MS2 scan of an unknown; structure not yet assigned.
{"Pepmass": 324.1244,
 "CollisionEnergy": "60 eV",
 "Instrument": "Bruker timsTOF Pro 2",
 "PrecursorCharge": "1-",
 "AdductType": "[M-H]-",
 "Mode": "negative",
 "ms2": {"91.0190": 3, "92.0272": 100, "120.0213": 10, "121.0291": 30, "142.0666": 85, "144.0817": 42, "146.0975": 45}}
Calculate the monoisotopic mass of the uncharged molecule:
325.1314
Which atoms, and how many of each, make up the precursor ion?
C19H18NO4-
Determine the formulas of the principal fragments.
146.0975 C10H12N-; 144.0817 C10H10N-; 142.0666 C10H8N-; 121.0291 C7H5O2-; 120.0213 C7H4O2-; 92.0272 C6H4O-; 91.0190 C6H3O-
Annotate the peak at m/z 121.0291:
C7H5O2-
Assign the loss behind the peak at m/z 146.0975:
C9H6O4
So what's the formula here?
C19H19NO4
What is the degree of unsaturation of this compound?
11
Functional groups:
carboxylic acid, amide, benzene ring
Deduced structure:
Cc1cccc2c1CCCN2C(=O)c1ccc(OCC(=O)O)cc1
